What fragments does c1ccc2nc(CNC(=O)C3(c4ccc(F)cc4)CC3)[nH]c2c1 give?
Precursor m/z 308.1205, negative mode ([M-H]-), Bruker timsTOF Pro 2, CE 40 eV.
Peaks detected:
[(308.120 13) "C18H15FN3O-"; (178.068 7) "C10H9FNO-"; (172.052 15) "C9H6N3O-"; (147.056 13); (146.073 39) "C8H8N3-"; (144.057 19) "C8H6N3-"; (142.040 4); (135.062 13) "C9H8F-"; (133.046 5) "C9H6F-"; (130.054 11) "C8H6N2-"; (117.046 100) "C7H5N2-"]
Collision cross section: 175.9
